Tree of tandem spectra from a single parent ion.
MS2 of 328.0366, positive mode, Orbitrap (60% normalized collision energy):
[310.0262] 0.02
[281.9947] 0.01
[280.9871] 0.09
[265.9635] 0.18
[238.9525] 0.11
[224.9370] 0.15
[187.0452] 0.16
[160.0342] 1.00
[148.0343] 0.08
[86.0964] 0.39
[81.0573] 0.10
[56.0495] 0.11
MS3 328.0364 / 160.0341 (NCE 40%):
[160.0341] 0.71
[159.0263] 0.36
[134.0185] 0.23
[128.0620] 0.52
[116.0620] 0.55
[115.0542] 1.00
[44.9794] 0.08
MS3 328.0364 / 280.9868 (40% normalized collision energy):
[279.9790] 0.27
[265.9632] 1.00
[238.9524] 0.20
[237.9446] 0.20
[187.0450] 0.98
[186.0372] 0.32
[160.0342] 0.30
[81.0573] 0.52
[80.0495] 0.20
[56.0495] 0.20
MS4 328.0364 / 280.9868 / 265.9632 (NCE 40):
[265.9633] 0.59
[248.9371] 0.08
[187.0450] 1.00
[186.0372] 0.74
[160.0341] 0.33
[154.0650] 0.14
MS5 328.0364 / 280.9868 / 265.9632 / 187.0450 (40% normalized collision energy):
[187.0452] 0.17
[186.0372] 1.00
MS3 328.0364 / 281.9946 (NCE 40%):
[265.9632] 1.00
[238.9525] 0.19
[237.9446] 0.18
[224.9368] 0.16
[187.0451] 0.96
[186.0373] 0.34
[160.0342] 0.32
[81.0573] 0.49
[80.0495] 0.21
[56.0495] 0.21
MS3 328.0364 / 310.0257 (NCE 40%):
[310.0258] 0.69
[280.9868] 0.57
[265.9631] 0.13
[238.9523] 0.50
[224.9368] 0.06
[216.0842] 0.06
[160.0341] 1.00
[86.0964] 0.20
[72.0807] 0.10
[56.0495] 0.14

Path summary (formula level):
C14H19BrNOS+, minus C4H11BrNO gives C10H8S+
C14H19BrNOS+, minus C2H7O gives C12H12BrNS+, minus CH3 gives C11H9BrNS+
C14H19BrNOS+, minus C2H6O gives C12H13BrNS+
C14H19BrNOS+, minus H2O gives C14H17BrNS+
Adduct	[M+H]+
Formula	C14H18BrNOS
Smiles	CCN(CC)CC(O)c1cc2cc(Br)ccc2s1
